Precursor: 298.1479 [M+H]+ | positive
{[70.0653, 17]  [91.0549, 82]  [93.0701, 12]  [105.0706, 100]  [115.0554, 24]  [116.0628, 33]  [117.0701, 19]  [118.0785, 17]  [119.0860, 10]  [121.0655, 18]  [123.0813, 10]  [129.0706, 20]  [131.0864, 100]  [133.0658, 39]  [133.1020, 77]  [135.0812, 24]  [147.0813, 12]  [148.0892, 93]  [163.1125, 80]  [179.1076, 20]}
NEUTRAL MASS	297.1399
FORMULA	C15H23NO3S
RDBE	5
SMILES	c1(C)cc(OC)c(C(C)C)cc1S(=O)(=O)N1CCCC1
INSTRUMENT	Bruker timsTOF Pro 2
COLLISION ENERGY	40 eV
CCS	170.0
